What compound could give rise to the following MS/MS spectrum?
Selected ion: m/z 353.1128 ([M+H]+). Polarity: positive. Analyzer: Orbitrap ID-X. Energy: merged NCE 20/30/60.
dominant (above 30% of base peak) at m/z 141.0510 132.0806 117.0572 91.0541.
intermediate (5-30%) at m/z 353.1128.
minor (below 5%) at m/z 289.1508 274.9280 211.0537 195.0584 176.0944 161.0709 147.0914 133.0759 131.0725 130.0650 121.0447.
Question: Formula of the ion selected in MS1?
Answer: C17H19F2N2O2S+
Question: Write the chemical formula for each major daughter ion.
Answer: 141.0510 C8H7F2+; 132.0806 C9H10N+; 121.0447 C8H6F+; 117.0572 C8H7N+; 91.0541 C7H7+
Question: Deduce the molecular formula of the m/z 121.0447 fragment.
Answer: C8H6F+
Question: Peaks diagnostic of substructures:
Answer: 91.0541 = benzyl/tropylium
Question: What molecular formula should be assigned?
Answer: C17H18F2N2O2S
Question: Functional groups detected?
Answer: sulfonamide, benzene ring, pyridine
Question: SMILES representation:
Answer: O=S(=O)(Cc1ccc(C(F)F)cc1)NCC1(c2ccccn2)CC1
